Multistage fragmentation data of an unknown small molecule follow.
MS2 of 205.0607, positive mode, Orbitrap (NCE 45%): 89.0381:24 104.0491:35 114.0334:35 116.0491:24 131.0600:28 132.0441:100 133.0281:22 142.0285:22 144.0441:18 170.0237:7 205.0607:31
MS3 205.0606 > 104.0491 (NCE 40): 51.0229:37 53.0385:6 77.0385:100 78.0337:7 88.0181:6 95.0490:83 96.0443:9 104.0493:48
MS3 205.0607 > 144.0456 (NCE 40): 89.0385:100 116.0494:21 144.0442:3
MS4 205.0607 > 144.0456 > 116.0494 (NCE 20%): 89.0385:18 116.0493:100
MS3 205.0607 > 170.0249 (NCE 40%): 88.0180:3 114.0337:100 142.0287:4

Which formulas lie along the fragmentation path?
C10H9N2O3+ -(C3H3NO3)-> C7H6N+
C10H9N2O3+ -(H5NO)-> C10H4NO2+
Adduct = [M+H]+
Formula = C10H8N2O3
Smiles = O=C(O)C1=NNC(=O)C1c1ccccc1
